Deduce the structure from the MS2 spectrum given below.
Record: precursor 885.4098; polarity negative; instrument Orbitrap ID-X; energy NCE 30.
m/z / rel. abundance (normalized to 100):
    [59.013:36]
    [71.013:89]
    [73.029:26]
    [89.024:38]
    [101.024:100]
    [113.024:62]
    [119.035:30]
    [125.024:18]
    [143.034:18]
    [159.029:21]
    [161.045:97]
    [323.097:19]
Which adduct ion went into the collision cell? [M+HCOO]-. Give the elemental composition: C42H64O17. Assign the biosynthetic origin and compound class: Terpenoids; Steroids; Cardenolides. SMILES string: COC1CC(OC2CCC3(C)C(CCC45CCC(C6=CC(=O)OC6)C(C)(CCC43)C5=O)C2)OC(C)C1OC1OC(COC2OC(CO)C(O)C(O)C2O)C(O)C(O)C1O.
